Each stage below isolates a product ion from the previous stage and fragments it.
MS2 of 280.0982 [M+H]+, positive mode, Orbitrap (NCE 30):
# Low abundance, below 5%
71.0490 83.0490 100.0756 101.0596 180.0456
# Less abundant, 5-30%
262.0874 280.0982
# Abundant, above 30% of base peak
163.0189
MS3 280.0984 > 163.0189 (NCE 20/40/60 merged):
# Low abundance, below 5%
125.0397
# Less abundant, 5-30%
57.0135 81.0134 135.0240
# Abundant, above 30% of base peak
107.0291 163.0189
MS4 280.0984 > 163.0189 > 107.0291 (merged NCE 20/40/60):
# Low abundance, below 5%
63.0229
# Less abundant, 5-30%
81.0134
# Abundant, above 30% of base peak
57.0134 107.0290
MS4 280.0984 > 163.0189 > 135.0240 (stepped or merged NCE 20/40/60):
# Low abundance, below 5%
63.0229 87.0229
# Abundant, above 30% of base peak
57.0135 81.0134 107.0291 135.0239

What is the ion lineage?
C14H15FNO4+ -(C5H11NO2)-> C9H4FO2+ -(C2O2)-> C7H4F+
C14H15FNO4+ -(C5H11NO2)-> C9H4FO2+ -(CO)-> C8H4FO+
Question: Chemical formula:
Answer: C14H14FNO4
Question: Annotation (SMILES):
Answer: O=C(NC1(CO)CCOC1)c1cc(F)cc2ccoc12
